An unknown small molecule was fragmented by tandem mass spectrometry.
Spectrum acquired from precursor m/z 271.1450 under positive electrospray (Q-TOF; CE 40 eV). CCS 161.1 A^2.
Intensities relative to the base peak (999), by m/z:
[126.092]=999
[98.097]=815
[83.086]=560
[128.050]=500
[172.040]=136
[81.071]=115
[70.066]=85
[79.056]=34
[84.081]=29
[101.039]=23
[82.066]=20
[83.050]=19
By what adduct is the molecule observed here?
[M+H]+
Neutral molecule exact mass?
270.1368
What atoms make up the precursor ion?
C16H19N2O2+
Top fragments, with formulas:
126.092 C7H12NO+, 98.097 C6H12N+, 83.086 C6H11+
What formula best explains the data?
C16H18N2O2
Proposed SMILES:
O=C(Oc1cccc2cccnc12)N1CCCCCC1
